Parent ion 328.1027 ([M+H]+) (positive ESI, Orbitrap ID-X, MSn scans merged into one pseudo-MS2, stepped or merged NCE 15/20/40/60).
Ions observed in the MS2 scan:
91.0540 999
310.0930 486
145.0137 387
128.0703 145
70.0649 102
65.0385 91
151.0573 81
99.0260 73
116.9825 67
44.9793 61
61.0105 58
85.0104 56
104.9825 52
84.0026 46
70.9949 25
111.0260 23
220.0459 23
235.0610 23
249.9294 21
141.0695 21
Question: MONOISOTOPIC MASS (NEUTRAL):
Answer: 327.0963
Question: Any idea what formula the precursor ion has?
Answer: C15H22NO3S2+
Question: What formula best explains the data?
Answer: C15H21NO3S2
Question: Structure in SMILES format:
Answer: C(OCC(=O)NCC1(O)CSCCSC1)c1ccccc1
